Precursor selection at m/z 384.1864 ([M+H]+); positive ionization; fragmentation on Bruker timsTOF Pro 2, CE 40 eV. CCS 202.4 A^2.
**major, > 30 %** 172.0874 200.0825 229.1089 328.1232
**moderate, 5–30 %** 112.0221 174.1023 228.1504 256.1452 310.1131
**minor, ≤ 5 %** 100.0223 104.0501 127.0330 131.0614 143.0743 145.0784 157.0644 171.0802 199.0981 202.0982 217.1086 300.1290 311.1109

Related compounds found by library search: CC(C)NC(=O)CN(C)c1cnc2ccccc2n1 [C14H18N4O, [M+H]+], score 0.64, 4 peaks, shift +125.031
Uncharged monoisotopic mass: 383.1780
Molecular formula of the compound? C20H25N5OS
Compound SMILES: Cc1csc(CNC(=O)c2cc(C3CC3)nc3c2c(C)nn3C(C)(C)C)n1
